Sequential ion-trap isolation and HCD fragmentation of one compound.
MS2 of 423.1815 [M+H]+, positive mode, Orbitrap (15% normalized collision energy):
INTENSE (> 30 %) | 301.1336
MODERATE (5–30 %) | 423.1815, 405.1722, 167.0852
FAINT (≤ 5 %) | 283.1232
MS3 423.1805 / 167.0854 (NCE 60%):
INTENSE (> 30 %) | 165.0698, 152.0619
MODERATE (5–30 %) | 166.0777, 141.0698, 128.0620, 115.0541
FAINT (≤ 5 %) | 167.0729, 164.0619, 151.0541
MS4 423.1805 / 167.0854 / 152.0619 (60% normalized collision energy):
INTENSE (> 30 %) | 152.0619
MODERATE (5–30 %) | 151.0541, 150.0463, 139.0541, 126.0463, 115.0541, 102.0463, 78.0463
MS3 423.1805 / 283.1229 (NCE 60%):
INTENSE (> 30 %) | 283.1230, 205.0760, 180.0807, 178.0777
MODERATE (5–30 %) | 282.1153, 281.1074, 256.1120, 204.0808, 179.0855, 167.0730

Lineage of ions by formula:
C26H23N4O2+, minus C6H8N2O2 gives C20H15N2+
From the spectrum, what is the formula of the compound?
C26H22N4O2
Predicted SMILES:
O=C(NC(c1ccccc1)C(NC(=O)c1ccccn1)c1ccccc1)c1ccccn1
